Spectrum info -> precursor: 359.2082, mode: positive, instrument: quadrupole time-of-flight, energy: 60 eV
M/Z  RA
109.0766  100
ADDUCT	[M+H]+
NEUTRAL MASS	358.2005
FORMULA	C19H26N4O3
SMILES	COC1CC(COc2cccnc2)N(C(=O)CCc2cnn(C)c2C)C1
